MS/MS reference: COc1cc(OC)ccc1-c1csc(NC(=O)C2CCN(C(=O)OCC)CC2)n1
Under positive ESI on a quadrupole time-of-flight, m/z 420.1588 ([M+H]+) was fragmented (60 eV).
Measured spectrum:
strong (>30%): 222.046 84.081 180.025 237.070 248.025 195.046 163.063
medium (5-30%): 164.029 128.071 210.058 263.049 151.076
CCS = 196.7
